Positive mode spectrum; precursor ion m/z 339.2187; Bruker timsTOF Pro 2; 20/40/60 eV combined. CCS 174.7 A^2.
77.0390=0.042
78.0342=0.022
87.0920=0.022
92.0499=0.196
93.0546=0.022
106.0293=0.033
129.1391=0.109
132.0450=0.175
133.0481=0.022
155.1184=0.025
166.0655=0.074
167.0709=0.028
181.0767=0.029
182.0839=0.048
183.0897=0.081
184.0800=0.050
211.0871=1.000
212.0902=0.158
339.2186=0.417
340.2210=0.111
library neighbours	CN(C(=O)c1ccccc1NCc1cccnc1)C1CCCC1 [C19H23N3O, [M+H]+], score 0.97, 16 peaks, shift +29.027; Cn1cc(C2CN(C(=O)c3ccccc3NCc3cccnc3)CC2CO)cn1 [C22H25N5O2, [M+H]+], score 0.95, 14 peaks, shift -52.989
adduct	[M+H]+
candidate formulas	C20H26N4O (+2.3 ppm), C18H31N2O2P (-2.6 ppm), C14H28F2N4O3 (-4.5 ppm); 24 CHNOPSFCl formulas within 10 ppm
formula	C20H26N4O
fragments	211.0871 C13H11N2O+, 132.0450 C8H6NO+, 92.0499 C6H6N+
smiles	CC(C)N1CCN(C(=O)c2ccccc2NCc2cccnc2)CC1
